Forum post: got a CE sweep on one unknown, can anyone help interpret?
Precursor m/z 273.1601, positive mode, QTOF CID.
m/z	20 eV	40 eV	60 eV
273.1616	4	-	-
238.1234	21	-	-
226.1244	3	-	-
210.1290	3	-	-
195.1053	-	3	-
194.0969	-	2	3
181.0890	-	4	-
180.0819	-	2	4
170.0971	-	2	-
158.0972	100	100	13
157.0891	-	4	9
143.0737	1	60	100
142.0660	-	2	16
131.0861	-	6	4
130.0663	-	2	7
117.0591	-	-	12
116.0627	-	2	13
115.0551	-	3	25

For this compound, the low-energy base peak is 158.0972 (C11H12N+) and the high-energy base peak is 143.0737 (C10H9N+).
Adduct: [M+H]+
Fragments: 238.1234 C16H16NO+; 158.0972 C11H12N+; 143.0737 C10H9N+; 142.0660 C10H8N+; 117.0591 C8H7N+; 115.0551 C9H7+
Formula: C16H20N2O2
Smiles: Cc1cccc2c(CCNC(=O)C3(O)CCC3)c[nH]c12
Name: 1-hydroxy-N-[2-(7-methyl-1H-indol-3-yl)ethyl]cyclobutane-1-carboxamide
